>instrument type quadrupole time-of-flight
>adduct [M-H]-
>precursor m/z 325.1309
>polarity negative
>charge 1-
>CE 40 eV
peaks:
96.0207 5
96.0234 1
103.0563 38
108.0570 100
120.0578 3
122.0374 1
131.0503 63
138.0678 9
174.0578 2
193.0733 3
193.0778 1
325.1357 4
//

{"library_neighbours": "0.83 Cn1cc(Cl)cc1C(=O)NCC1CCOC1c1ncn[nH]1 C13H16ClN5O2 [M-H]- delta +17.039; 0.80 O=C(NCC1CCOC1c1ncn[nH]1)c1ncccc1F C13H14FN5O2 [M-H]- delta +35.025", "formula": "C17H18N4O3", "precursor_ion": "C17H17N4O3-", "fragments": "131.0503 C9H7O-; 108.0570 C5H6N3-; 103.0563 C8H7-", "smiles": "c1cccc2c(C)c(C(=O)NCC3CCOC3c3ncn[nH]3)oc12"}
